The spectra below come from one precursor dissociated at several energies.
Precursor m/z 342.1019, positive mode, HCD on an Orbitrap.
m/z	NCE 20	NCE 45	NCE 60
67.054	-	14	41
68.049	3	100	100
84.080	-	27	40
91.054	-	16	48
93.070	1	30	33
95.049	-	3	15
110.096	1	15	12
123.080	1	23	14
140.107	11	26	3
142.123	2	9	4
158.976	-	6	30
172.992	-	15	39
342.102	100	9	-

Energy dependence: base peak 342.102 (C17H22Cl2NO2+) at low CE -> 68.049 (C4H6N+) at high CE.
Adduct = [M+H]+
Fragments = 172.992 C8H7Cl2+, 158.976 C7H5Cl2+, 140.107 C8H14NO+, 123.080 C8H11O+, 110.096 C7H12N+, 95.049 C6H7O+, 93.070 C7H9+, 91.054 C7H7+
Formula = C17H21Cl2NO2
Smiles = COC1CC2CCC(C1)N2C(=O)CCc1ccc(Cl)c(Cl)c1
